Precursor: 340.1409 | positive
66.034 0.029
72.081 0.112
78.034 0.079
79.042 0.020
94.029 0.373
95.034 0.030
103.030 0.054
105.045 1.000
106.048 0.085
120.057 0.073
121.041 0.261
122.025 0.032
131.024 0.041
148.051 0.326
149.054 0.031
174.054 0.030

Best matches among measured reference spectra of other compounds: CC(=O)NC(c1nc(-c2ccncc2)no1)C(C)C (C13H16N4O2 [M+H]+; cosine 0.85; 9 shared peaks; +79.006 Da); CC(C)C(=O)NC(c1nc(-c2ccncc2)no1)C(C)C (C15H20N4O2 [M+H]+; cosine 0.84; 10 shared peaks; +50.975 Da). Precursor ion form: [M+H]+. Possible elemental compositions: C10H23ClN7O2P (-0.9 ppm), C17H17N5O3 (+1.4 ppm), C13H25NO7S (-4.6 ppm); 49 CHNOPSFCl formulas within 10 ppm. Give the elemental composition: C17H17N5O3. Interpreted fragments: 148.051 C7H6N3O+; 121.041 C6H5N2O+; 105.045 C6H5N2+; 94.029 C5H4NO+; 72.081 C4H10N+. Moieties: amide; pyridine. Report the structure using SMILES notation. CC(C)C(NC(=O)c1ncccc1O)c1nc(-c2cccnc2)no1. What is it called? 3-hydroxy-N-{2-methyl-1-[3-(pyridin-3-yl)-1,2,4-oxadiazol-5-yl]propyl}pyridine-2-carboxamide. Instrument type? Bruker timsTOF Pro 2. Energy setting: 60 eV. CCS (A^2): 192.9.
